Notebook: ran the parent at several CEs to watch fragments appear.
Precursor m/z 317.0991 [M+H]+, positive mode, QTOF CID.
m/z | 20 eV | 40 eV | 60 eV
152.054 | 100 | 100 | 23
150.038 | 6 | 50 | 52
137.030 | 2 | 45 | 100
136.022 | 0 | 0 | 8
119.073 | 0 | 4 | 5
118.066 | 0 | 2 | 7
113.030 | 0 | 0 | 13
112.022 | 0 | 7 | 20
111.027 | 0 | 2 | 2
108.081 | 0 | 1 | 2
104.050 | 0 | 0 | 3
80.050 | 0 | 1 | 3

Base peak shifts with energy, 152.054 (C8H10NS+) first, then 137.030 (C7H7NS+) at the top of the ramp.
Question: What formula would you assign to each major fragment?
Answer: 152.054 C8H10NS+, 150.038 C8H8NS+, 137.030 C7H7NS+, 113.030 C5H7NS+, 112.022 C5H6NS+
Question: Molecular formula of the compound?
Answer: C13H20N2O3S2
Question: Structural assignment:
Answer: C1(COC)(S(=O)(=O)NC(c2nc(C)cs2)C2CC2)CC1
